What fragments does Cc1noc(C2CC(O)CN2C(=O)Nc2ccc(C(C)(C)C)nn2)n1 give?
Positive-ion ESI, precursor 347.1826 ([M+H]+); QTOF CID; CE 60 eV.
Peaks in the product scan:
mz[178.098]=100 <C9H12N3O+>
mz[163.075]=72
mz[148.051]=30 <C7H6N3O+>
mz[135.043]=18
mz[162.067]=16 <C8H8N3O+>
mz[122.035]=15 <C5H4N3O+>
mz[86.060]=14 <C4H8NO+>
mz[68.049]=7 <C4H6N+>
mz[83.024]=5 <C3H3N2O+>
mz[96.032]=4
mz[79.029]=3 <C4H3N2+>
mz[134.072]=3 <C7H8N3+>
CCS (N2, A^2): 187.2
